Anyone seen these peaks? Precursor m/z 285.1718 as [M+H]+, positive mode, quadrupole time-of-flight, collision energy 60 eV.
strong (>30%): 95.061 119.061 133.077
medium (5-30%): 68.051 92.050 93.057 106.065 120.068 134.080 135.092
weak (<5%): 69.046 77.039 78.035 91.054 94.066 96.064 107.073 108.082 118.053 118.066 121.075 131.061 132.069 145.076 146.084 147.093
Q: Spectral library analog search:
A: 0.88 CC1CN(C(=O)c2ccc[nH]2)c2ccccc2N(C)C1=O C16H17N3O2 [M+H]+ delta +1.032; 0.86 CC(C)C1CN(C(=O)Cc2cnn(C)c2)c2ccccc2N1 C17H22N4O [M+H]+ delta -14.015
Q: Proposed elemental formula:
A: C16H20N4O
Q: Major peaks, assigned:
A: 135.092 C8H11N2+; 133.077 C8H9N2+; 119.061 C7H7N2+; 106.065 C7H8N+; 95.061 C5H7N2+; 93.057 C6H7N+; 92.050 C6H6N+; 68.051 C4H6N+
Q: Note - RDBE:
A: 9
Q: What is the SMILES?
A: Cc1c[nH]nc1CN1CC(C)C(=O)N(C)c2ccccc21
